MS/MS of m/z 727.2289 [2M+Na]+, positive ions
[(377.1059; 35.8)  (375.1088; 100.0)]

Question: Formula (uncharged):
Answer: C17H21ClN2O4
Question: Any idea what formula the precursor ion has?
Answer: C34H42Cl2N4NaO8+
Question: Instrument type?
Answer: Bruker timsTOF Pro 2
Question: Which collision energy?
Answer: 20/40/60 eV combined
Question: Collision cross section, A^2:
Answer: 251.6
